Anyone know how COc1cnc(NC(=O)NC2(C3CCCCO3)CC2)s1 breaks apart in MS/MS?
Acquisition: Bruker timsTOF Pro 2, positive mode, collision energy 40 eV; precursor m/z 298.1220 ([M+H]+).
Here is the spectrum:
**TALL** 141.9840 157.0075
**MEDIUM** 79.0545 82.0655 85.0652 88.0091 89.0059 113.9891 116.0045 124.1125 125.0970 131.0281 142.1232 159.0031
**SHORT** 67.0552 81.0698 83.0496 91.0549 96.0813 107.0860
